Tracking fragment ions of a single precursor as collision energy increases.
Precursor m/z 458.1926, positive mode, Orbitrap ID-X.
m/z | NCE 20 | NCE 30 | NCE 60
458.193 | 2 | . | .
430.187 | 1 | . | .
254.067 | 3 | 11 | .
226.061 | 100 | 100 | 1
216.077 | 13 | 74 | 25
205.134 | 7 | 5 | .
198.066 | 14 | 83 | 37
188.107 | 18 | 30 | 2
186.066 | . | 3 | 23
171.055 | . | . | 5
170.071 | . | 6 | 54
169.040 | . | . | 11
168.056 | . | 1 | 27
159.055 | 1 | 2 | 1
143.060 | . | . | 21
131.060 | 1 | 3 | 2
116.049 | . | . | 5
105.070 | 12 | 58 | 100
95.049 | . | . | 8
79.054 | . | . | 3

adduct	[M+H]+
fragments	254.067 C12H8N5O2+, 188.107 C12H14NO+, 169.040 C10H5N2O+, 143.060 C9H7N2+, 105.070 C8H9+
formula	C24H23N7O3
smiles	O=C(Cn1cnc2c(nnn2-c2ccccc2)c1=O)NCc1ccccc1CN1CCCC1=O
